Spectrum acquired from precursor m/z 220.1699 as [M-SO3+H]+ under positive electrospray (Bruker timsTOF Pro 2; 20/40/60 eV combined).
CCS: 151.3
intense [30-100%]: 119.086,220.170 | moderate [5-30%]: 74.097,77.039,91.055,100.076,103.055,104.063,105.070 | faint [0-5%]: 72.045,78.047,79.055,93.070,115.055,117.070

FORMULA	C14H21NO4S
DIAGNOSTIC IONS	91.055 = benzyl/tropylium, 77.039 = phenyl
SMILES	CC(C)C(NS(=O)(=O)c1ccccc1CCC)C(=O)O
